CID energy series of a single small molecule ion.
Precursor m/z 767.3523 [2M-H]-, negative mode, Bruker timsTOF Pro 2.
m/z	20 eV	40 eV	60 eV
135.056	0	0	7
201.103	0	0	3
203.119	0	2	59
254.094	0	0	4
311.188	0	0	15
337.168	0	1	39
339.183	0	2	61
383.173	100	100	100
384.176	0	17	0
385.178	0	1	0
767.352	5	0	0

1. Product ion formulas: 383.173 C20H23N4O4-; 339.183 C19H23N4O2-; 337.168 C19H21N4O2-; 311.188 C18H23N4O-; 203.119 C12H15N2O-
2. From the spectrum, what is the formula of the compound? C20H24N4O4
3. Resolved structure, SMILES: Cn1cc(CCC(=O)Nc2cccc(C(=O)N3CCCCC3C(=O)O)c2)cn1
